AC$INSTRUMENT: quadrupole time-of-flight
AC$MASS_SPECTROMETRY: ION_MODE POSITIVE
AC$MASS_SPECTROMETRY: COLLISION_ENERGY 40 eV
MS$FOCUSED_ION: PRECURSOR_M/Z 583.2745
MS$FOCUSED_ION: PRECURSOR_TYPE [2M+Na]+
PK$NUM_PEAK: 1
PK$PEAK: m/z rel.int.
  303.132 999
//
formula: C14H20N2O4
fragments: 303.132 C14H20N2NaO4+
